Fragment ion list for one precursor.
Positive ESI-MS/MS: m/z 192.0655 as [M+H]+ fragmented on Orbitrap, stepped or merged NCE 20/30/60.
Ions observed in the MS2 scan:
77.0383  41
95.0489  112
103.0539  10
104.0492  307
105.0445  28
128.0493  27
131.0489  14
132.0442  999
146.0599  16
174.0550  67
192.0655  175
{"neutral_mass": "191.0582", "precursor_ion": "C10H10NO3+", "fragments": "174.0550 C10H8NO2+, 132.0442 C8H6NO+, 104.0492 C7H6N+, 77.0383 C6H5+", "neutral_losses": "H2O (water) to 174.0550, C2H4O2 (acetic acid) to 132.0442", "diagnostic_ions": "77.0383 = phenyl", "formula": "C10H9NO3", "rdbe": "7", "groups": "carboxylic acid, lactam, benzene ring", "smiles": "OC(=O)CC1NC(=O)c2ccccc21"}
